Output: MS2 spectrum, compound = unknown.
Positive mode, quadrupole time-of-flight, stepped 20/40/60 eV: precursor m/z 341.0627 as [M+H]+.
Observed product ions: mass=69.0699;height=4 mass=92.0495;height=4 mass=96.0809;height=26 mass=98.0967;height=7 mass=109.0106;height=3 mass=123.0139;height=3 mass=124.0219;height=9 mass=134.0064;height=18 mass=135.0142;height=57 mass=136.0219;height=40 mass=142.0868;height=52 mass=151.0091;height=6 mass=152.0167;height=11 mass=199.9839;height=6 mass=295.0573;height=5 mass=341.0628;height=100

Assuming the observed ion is [M+H]+, M is 341.0627 - 1.0073 = 340.0554 Da.
Mass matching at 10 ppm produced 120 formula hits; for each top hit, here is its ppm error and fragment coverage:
C14H16N2O4S2 +0.8 ppm, 100%
C13H14FN4O2PS -1.4 ppm, 100%
C9H11F3N6O3S -3.3 ppm, 100%
Candidate C14H16N2O4S2 preferred (+0.8 ppm, RDBE 8); candidates such as C9H11F3N6O3S achieve the same coverage only with more heteroatom kinds.
Explained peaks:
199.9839 C7H6NO2S2+, loss of C7H11NO2
142.0868 C7H12NO2+, loss of C7H5NO2S2
136.0219 C7H6NS+, loss of C7H11NO4S
135.0142 C7H5NS+, loss of C7H12NO4S
134.0064 C7H4NS+, loss of C7H13NO4S
98.0967 C6H12N+, loss of C8H5NO4S2
96.0809 C6H10N+, loss of C8H7NO4S2
Fragment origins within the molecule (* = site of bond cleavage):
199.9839 *S(=O)(=O)c1cnc2ccsc2c1
142.0868 *N1CCCC(C)C1C(=O)O
136.0219 *c1cnc2ccsc2c1
135.0142 *c1cnc2ccsc2c1
The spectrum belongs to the C14H16N2O4S2 compound CC1CCCN(S(=O)(=O)c2cnc3ccsc3c2)C1C(=O)O.
